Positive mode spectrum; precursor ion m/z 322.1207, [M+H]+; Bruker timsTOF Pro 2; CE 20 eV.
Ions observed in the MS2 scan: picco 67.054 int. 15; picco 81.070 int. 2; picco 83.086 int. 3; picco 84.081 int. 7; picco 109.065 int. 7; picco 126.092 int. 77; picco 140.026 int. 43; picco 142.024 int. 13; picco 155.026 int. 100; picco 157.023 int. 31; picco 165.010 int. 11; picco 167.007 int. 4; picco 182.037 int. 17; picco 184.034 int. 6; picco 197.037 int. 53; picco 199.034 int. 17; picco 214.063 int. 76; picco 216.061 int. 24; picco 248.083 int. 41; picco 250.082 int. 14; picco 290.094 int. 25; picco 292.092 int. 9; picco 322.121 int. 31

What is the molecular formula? C17H20ClNO3
Does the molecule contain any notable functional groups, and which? ester; amide; methoxy; benzene ring; aryl chloride
What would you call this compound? methyl 3-(2-chlorophenyl)-3-[2-(cyclopent-2-en-1-yl)acetamido]propanoate
Elucidated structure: COC(=O)CC(NC(=O)CC1C=CCC1)c1ccccc1Cl
